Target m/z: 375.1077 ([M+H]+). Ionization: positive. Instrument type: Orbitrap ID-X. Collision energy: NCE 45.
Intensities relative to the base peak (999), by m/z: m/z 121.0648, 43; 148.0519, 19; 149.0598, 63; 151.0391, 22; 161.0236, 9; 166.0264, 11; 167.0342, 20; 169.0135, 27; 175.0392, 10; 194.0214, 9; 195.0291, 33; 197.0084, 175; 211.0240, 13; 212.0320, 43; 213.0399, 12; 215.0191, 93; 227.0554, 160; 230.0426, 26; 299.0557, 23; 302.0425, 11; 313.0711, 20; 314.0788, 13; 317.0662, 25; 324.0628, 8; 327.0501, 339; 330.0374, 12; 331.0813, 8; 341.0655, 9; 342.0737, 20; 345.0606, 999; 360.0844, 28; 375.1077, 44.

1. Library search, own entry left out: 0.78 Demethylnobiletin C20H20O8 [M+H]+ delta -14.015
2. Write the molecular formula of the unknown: C19H18O8
3. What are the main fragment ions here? 345.0606 C17H13O8+; 327.0501 C17H11O7+
4. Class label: O-methylated flavonoids
5. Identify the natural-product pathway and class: Shikimates and Phenylpropanoids / Flavonoids / Flavones
6. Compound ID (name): Skullcapflavone II
7. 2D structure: COc1cccc(O)c1-c1cc(=O)c2c(O)c(OC)c(OC)c(OC)c2o1
8. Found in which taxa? Scutellaria baicalensis, Scutellaria guatemalensis, Scutellaria alpina
